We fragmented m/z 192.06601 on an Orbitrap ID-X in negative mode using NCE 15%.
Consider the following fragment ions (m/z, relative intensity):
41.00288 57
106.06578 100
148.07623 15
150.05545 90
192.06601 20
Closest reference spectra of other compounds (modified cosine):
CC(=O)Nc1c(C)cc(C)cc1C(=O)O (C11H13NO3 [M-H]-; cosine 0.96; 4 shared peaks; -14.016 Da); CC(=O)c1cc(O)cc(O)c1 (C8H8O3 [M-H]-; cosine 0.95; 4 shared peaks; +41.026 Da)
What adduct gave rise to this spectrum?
[M-H]-
State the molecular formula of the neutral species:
C10H11NO3
What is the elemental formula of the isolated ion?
C10H10NO3-
Which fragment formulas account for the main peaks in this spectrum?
150.05545 C8H8NO2-, 148.07623 C9H10NO-, 106.06578 C7H8N-, 41.00288 C2HO-
Contained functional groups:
carboxylic acid, amide, benzene ring
Propose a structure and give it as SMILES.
CC(=O)N(C)c1ccccc1C(=O)O
